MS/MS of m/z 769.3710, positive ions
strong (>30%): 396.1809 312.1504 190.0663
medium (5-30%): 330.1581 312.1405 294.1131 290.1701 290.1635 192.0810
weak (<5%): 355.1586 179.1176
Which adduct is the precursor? [2M+Na]+. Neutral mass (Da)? 373.1914. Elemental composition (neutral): C19H24FN5O2. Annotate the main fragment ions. 396.1809 C19H24FN5NaO2+; 294.1131 C14H14FN5Na+; 190.0663 C11H9FNO+; 179.1176 C10H15N2O+. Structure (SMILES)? C1CN(Cc2nc(C)no2)CCN1C(=O)C1CCN(c2ccccc2F)C1. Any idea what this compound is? 1-[1-(2-fluorophenyl)pyrrolidine-3-carbonyl]-4-[(3-methyl-1,2,4-oxadiazol-5-yl)methyl]piperazine. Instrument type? Bruker timsTOF Pro 2. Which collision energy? 60 eV. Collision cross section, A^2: 261.6.
